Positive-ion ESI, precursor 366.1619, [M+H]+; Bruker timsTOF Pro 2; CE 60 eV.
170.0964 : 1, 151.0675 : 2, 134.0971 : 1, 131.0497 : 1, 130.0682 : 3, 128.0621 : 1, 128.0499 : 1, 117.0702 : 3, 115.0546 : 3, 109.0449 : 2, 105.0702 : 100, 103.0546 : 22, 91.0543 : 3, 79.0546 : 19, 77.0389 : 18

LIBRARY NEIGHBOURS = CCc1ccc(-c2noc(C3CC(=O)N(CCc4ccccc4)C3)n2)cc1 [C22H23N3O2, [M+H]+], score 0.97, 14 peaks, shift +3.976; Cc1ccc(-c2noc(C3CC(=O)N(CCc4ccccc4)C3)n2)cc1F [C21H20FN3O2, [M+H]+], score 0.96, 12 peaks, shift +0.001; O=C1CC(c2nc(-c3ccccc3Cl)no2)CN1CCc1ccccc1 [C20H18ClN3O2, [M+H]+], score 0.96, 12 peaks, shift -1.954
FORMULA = C21H20FN3O2
NAME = 4-[3-(4-fluoro-3-methylphenyl)-1,2,4-oxadiazol-5-yl]-1-(2-phenylethyl)pyrrolidin-2-one
SMILES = n1oc(C2CC(=O)N(CCc3ccccc3)C2)nc1-c1ccc(F)c(C)c1
